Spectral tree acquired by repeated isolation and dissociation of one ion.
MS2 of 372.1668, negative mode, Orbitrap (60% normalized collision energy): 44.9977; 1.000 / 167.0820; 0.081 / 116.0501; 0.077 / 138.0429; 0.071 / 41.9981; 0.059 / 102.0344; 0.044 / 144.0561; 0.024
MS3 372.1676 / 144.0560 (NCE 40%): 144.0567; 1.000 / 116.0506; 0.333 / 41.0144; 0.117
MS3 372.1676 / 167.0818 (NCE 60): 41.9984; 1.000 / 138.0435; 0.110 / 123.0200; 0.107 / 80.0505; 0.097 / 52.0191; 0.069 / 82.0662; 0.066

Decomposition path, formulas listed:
C18H22N5O4-, minus C10H16N2O4 gives C8H6N3-
C18H22N5O4-, minus C10H11N3O2 gives C8H11N2O2-
adduct	[M+HCOO]-
formula	C17H21N5O2
smiles	CNC(=O)C1CCCCN1C(=O)Cn1cnc(-c2ccccc2)n1
